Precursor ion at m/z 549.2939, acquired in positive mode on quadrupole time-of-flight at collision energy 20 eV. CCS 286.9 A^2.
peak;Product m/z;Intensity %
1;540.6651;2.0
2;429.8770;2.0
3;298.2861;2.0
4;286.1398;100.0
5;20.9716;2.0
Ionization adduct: [2M+Na]+. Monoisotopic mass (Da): 263.1521. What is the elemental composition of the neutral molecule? C15H21NO3. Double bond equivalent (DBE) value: 6.
